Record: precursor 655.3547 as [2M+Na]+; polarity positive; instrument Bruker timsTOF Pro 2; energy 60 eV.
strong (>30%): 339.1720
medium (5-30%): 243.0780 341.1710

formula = C15H28N2O3S
